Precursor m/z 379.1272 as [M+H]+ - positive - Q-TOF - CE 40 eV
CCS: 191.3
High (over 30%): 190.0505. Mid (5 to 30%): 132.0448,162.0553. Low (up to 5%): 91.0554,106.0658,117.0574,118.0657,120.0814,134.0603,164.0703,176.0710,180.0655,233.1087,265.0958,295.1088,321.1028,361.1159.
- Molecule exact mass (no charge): 378.1191
- Fragmentation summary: 190.0505 C10H8NO3+; 162.0553 C9H8NO2+; 132.0448 C8H6NO+
- Loss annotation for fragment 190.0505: C9H10F3N
- Which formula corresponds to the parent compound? C19H17F3N2O3
- Which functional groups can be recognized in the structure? amide, carbamate, benzene ring, trifluoromethyl
- Structure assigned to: 3-(2-oxo-1,3-oxazolidin-3-yl)-N-[2-(3,3,3-trifluoropropyl)phenyl]benzamide
- Tentative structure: O=C(Nc1ccccc1CCC(F)(F)F)c1cccc(N2CCOC2=O)c1
